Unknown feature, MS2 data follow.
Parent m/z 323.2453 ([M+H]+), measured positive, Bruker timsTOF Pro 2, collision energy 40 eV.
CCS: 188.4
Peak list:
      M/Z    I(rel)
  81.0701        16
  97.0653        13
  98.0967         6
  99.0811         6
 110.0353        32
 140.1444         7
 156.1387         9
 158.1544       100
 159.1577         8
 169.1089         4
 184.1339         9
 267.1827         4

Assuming [M+H]+, subtracting the adduct gives 323.2453 - 1.0073 = 322.2380 Da for the neutral.
Within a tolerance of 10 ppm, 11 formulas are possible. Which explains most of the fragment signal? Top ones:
C10H30N10S +1.4 ppm, 81%
C15H35N2O3P -1.6 ppm, 79%
C17H30N4O2 +3.6 ppm, 96%
C10H27FN10O +8.3 ppm, 80%
Preferred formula C17H30N4O2 -- +3.6 ppm, RDBE 5, strongest fragment support.
Fragment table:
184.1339 C10H18NO2+, loss of C7H13N3
158.1544 C9H20NO+, loss of C8H11N3O
156.1387 C9H18NO+, loss of C8H13N3O
140.1444 C9H18N+, loss of C8H13N3O2
110.0353 C4H4N3O+, loss of C13H27NO
99.0811 C6H11O+, loss of C11H20N4O
98.0967 C6H12N+, loss of C11H19N3O2
97.0653 C6H9O+, loss of C11H22N4O
81.0701 C6H9+, loss of C11H22N4O2
The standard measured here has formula C17H30N4O2 and structure CCCN(CC1CCCCO1)C(=O)Nc1cnn(C(C)(C)C)c1.
